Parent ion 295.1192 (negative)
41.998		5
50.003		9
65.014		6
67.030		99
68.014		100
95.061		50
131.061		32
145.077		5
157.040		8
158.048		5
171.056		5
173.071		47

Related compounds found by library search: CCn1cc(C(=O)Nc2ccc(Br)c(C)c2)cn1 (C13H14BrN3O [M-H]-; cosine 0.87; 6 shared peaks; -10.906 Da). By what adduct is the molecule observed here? [M-H]-. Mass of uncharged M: 296.1273. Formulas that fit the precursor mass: C16H24OS2 (-1.3 ppm), C12H21FO7 (-2.2 ppm), C8H17F5N4O2 (-2.3 ppm), C16H16N4O2 (-2.9 ppm), C9H21FN6S2 (+3.9 ppm); 14 CHNOPSFCl formulas within 5 ppm. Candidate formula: C16H16N4O2. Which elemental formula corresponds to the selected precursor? C16H15N4O2-. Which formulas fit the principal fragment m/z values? 173.071 C10H9N2O-, 157.040 C9H5N2O-, 131.061 C8H7N2-, 95.061 C5H7N2-, 68.014 C3H2NO-, 67.030 C3H3N2-, 65.014 C3HN2-, 50.003 C3N-. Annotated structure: CCn1cc(C(=O)Nc2cc(-c3ncco3)ccc2C)cn1. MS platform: Orbitrap ID-X. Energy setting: NCE 60.
